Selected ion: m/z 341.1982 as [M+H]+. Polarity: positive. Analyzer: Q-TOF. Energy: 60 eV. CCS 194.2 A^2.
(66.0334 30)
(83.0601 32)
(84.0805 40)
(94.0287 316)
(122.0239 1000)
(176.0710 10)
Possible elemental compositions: C19H24N4O2 (+2.9 ppm), C16H28ClF3N2 (+4.7 ppm), C14H22F2N8 (-7.7 ppm); 36 CHNOPSFCl formulas within 10 ppm. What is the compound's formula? C19H24N4O2. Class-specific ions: 84.0805 = tetrahydropyridinium (piperidine type). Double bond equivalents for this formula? 10. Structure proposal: Cc1nccn1C1CCCN(C(=O)c2ccc(OCC3CC3)nc2)C1.
